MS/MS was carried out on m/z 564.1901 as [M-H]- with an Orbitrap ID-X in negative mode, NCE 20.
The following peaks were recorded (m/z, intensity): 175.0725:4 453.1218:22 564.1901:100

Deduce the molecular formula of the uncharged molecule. C31H28ClN7O2. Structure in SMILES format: CN(C)CC=CC(=O)Nc1ccc(C(=O)Nc2cccc(Nc3ncc(Cl)c(-c4c[nH]c5ccccc45)n3)c2)cc1. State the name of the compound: THZ1.
